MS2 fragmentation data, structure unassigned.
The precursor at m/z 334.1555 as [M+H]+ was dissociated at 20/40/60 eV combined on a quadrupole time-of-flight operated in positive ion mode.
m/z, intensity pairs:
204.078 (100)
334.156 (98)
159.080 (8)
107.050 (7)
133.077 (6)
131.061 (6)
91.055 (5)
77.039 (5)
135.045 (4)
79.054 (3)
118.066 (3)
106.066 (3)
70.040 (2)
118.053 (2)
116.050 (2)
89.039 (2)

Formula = C20H19N3O2
Smiles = Cc1cc(C(=O)OC2(Cc3ccccc3)CC2)ccc1-n1cncn1
